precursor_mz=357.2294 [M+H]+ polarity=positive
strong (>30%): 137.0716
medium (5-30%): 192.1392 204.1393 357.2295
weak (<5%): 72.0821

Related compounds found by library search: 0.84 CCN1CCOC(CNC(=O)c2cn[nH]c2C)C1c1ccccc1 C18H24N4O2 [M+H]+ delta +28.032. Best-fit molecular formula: C20H28N4O2. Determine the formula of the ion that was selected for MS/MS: C20H29N4O2+. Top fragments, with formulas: 204.1393 C13H18NO+, 192.1392 C12H18NO+, 137.0716 C7H9N2O+. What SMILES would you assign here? CCN1CCOC(CNC(=O)c2c(C)nn(C)c2C)C1c1ccccc1. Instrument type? Bruker timsTOF Pro 2. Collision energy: stepped 20/40/60 eV. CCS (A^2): 190.8.
